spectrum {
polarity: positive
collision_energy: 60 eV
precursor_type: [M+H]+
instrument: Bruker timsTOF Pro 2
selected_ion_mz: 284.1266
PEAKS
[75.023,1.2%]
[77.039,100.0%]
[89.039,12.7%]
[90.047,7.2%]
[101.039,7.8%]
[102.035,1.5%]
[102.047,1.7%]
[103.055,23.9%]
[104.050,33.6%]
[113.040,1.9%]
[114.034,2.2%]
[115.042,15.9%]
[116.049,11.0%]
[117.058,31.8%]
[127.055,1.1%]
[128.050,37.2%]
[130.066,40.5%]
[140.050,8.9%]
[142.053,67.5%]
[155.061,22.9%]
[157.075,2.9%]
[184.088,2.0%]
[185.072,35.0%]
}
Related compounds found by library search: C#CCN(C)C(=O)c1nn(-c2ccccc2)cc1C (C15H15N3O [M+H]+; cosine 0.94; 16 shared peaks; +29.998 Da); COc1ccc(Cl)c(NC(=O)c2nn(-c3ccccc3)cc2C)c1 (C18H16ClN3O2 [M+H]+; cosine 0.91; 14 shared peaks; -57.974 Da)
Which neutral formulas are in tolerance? C10H14FN7O2 (+0.1 ppm), C13H13N7O (+4.1 ppm), C15H19F2NS (-4.6 ppm), C8H13F4N7 (+8.7 ppm); 29 CHNOPSFCl formulas within 10 ppm
Molecular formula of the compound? C13H13N7O
Assign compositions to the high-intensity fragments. 142.053 C9H6N2+; 128.050 C9H6N+; 77.039 C6H5+
Hallmark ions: 77.039 = phenyl
Structural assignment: C(=O)(NCc1nnn[nH]1)c1nn(-c2ccccc2)cc1C
